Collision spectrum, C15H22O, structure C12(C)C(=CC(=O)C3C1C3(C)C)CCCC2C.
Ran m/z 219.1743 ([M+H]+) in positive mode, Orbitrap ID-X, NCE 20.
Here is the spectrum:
strong (>30%): 177.128 [C12H17O+] 121.065 [C8H9O+] 219.175 [C15H23O+]
medium (5-30%): 163.112 [C11H15O+] 107.049 [C7H7O+] 149.096 [C10H13O+] 175.112 [C12H15O+] 109.101 [C8H13+]
weak (<5%): 159.117 [C12H15+] 97.101 [C7H13+]
